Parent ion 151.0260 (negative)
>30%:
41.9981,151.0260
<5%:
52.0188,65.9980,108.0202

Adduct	[M-H]-
Candidate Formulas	C5H4N4O2 (-1.0 ppm), C5H12OS2 (+2.1 ppm)
Formula	C5H4N4O2
Precursor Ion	C5H3N4O2-
Class	Purines and purine derivatives
Np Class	Alkaloids / Pseudoalkaloids / pteridine alkaloids
Name	Oxypurinol
Smiles	O=c1nc2[nH][nH]cc-2c(=O)[nH]1
Reported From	Halocynthia roretzi, Aplidium pliciferum
Instrument	Orbitrap ID-X
Collision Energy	NCE 20/30/60 merged
